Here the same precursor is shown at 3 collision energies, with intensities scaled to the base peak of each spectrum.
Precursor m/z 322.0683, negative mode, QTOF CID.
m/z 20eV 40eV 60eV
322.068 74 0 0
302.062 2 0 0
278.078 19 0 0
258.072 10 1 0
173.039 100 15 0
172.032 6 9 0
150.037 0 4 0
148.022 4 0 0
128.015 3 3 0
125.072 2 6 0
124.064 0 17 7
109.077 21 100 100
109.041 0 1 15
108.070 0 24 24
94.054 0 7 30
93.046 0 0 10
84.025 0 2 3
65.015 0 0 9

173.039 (C6H9N2O2S-) dominates at low energy and 109.077 (C6H9N2-) at high energy.
adduct: [M-H]-
fragments: 278.078 C10H14F2N3O2S-, 173.039 C6H9N2O2S-, 109.077 C6H9N2-, 108.070 C6H8N2-, 93.046 C5H5N2-
formula: C11H15F2N3O4S
smiles: CC(C)c1nc(S(=O)(=O)N2CC(F)(F)CC2C(=O)O)c[nH]1
name: (2R)-4,4-difluoro-1-{[2-(propan-2-yl)-1H-imidazol-4-yl]sulfonyl}pyrrolidine-2-carboxylic acid
